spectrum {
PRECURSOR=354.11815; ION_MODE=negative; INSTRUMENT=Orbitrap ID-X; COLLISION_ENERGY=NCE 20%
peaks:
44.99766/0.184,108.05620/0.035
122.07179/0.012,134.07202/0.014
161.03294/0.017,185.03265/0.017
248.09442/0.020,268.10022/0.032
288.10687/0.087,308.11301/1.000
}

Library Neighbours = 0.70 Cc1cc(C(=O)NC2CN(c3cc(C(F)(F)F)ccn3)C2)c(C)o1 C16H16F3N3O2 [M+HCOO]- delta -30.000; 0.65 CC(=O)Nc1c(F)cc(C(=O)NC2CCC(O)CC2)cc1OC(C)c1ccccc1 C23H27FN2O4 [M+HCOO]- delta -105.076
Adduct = [M+HCOO]-
Formula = C14H14F3N5
Fragments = 308.11301 C14H13F3N5-, 288.10687 C14H12F2N5-, 268.10022 C14H11FN5-, 108.05620 C5H6N3-
Smiles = Cc1cc(NC2CN(c3cc(C(F)(F)F)ccn3)C2)ncn1
